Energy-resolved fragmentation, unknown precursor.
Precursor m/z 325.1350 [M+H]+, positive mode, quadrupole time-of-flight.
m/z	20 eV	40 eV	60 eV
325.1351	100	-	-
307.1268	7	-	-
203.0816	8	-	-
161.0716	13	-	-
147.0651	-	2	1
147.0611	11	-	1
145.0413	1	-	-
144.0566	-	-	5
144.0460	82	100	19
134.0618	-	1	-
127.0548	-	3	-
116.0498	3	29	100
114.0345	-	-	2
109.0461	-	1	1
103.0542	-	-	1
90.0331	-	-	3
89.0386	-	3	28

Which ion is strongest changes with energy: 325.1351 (C19H18FN2O2+) at the low end, 116.0498 (C8H6N+) at the high end.
Key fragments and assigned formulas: 147.0611 C10H8F+, 116.0498 C8H6N+, 89.0386 C7H5+. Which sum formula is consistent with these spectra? C19H17FN2O2. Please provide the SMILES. O=C(c1cccc(CC#N)c1)N1CC(O)CC1c1cccc(F)c1. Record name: 2-{3-[2-(3-fluorophenyl)-4-hydroxypyrrolidine-1-carbonyl]phenyl}acetonitrile.
